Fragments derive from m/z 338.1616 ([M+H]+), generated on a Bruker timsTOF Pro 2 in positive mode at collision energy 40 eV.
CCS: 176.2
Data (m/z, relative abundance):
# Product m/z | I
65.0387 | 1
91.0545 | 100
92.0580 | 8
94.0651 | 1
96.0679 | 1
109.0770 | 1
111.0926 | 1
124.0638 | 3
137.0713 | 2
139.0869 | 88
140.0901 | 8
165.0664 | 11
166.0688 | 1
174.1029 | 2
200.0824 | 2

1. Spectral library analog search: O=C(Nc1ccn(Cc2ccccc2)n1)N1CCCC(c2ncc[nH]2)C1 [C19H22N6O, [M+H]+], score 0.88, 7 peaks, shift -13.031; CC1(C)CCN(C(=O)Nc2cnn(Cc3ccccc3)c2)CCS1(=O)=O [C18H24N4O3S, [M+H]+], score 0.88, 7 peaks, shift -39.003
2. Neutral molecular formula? C18H19N5O2
3. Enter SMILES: Cc1ccn(C)c(=O)c1NC(=O)Nc1ccn(Cc2ccccc2)n1
4. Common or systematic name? 3-(1-benzyl-1H-pyrazol-3-yl)-1-(1,4-dimethyl-2-oxo-1,2-dihydropyridin-3-yl)urea
